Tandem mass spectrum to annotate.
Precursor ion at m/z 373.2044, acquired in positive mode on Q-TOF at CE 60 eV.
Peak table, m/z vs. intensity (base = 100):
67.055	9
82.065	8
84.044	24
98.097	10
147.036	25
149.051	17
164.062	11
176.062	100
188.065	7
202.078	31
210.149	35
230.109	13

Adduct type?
[M+H]+
What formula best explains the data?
C20H25FN4O2
Notes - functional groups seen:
amide, aniline nitrogen, benzene ring, piperidine, morpholine, pyrimidine, aryl fluoride
Structure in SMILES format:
CC1CN(C(=O)C2CCN(c3ncnc4cccc(F)c34)CC2)CC(C)O1
Any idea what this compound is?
4-[4-(2,6-dimethylmorpholine-4-carbonyl)piperidin-1-yl]-5-fluoroquinazoline
